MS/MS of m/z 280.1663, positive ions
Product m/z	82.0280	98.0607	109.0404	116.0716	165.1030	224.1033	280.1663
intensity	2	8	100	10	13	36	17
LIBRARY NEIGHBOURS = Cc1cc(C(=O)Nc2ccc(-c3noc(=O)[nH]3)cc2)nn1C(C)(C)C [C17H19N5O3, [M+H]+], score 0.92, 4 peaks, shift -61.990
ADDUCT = [M+H]+
FORMULA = C14H21N3O3
FRAGMENTS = 224.1033 C10H14N3O3+, 165.1030 C9H13N2O+, 109.0404 C5H5N2O+
SMILES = Cc1c(C(=O)N2CCC(C(=O)O)C2)cnn1C(C)(C)C
INSTRUMENT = Bruker timsTOF Pro 2
COLLISION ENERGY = 20/40/60 eV combined
CCS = 166.8
